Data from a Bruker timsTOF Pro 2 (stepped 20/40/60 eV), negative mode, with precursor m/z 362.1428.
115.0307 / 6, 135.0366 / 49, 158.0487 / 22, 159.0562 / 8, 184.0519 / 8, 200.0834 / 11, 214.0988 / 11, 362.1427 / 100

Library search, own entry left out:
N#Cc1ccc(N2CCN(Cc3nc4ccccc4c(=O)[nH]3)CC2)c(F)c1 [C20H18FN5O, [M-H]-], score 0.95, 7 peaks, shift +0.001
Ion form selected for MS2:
[M-H]-
Molecular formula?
C20H18FN5O
What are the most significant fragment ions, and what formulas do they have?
214.0988 C12H12N3O-, 200.0834 C11H10N3O-, 135.0366 C7H4FN2-
Ring/double-bond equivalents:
14
Connectivity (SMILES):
N#Cc1c(F)cccc1N1CCN(Cc2nc3ccccc3c(=O)[nH]2)CC1
